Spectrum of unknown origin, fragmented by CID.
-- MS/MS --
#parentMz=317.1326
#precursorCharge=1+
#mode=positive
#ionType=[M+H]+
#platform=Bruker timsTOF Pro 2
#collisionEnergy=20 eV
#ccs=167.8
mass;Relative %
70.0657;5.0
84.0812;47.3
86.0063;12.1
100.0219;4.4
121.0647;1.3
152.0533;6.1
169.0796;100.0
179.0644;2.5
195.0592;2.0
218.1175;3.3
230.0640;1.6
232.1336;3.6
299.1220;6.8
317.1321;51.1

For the [M+H]+ case the neutral comes to 317.1326 - 1.0073 = 316.1253 Da.
Considering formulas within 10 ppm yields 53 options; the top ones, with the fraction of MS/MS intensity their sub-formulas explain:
C14H21FN2O3S -1.2 ppm, 99%
C8H22FN6O2PS +2.1 ppm, 96%
C17H20N2O2S +2.5 ppm, 100%
C12H21ClN6S +5.2 ppm, 96%
C10H17FN8OS +7.3 ppm, 95%
Note: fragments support C17H20N2O2S best. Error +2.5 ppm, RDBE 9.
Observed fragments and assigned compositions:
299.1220 C17H19N2OS+, loss of water (H2O)
169.0796 C8H13N2S+, loss of C9H8O2
152.0533 C8H10NS+, loss of C9H11NO2
100.0219 C4H6NS+, loss of C13H15NO2
86.0063 C3H4NS+, loss of C14H17NO2
84.0812 C5H10N+, loss of C12H11NO2S; tetrahydropyridinium (piperidine type)
70.0657 C4H8N+, loss of C13H13NO2S
Suggested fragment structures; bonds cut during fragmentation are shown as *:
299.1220 *C(Cc1ccccc1)C(=O)N1CCCCC1c1nccs1
169.0796 *N1CCCCC1c1nccs1
152.0533 *CCCCC(*)c1nccs1
100.0219 *C(*)c1nccs1
What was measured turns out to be O=C(C(O)Cc1ccccc1)N1CCCCC1c1nccs1, i.e. C17H20N2O2S.
